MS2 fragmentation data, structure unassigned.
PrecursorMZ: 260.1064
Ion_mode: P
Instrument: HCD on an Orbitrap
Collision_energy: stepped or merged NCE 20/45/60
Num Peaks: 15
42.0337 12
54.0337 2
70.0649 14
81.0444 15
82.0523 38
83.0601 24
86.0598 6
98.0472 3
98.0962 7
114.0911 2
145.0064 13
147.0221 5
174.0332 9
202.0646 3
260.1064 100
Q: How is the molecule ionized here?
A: [M+H]+
Q: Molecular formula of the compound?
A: C10H17N3O3S
Q: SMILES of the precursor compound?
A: CC1CN(S(=O)(=O)c2cn(C)cn2)CCCO1
